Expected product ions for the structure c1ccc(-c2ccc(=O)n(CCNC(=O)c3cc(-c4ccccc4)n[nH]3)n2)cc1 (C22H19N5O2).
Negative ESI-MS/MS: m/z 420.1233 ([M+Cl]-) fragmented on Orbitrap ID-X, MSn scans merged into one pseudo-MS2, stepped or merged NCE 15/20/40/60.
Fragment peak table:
mass/charge | 41.0031 | 41.9983 | 143.0614 | 171.0563 | 182.0724 | 186.0674 | 212.0829 | 384.1466
int | 280 | 119 | 110 | 1000 | 23 | 113 | 109 | 405
annotation | C2HO- | CNO- | C9H7N2- | C10H7N2O- | C11H8N3- | C10H8N3O- | C12H10N3O- | C22H18N5O2-
